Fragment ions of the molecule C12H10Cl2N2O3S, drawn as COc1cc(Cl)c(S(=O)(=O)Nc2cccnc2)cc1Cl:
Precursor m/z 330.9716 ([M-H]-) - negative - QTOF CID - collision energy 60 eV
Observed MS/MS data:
strong (>30%): 93.046 [C5H5N2-] 159.949 [C6H2Cl2O-] 185.952 188.999
medium (5-30%): 91.030 [C5H3N2-] 92.039 149.975 152.039 175.943 189.004 216.009
weak (<5%): 115.030 140.016 153.021 161.005 163.992 175.946 180.033 216.004
CCS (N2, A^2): 167.8
